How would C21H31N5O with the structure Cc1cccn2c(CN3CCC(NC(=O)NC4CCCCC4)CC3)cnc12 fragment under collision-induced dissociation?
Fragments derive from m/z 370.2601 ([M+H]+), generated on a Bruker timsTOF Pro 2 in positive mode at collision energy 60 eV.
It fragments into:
BEGIN PEAKS
* 70.066 -> 39
* 92.050 -> 59
* 133.076 -> 163
* 143.061 -> 31
* 145.077 -> 999
END PEAKS
